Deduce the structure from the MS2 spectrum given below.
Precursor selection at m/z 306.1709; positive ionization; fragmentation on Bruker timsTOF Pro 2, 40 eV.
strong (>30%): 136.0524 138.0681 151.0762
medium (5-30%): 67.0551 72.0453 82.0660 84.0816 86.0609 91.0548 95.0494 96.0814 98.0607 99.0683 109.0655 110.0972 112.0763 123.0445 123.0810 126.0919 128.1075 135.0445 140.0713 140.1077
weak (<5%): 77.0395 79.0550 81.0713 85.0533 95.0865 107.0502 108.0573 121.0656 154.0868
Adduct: [M+H]+
Formula: C17H23NO4
Name: 1-(2-cyclopropylmorpholin-4-yl)-2-(2-methoxy-4-methylphenoxy)ethan-1-one
Smiles: C1COC(C2CC2)CN1C(=O)COc1ccc(C)cc1OC
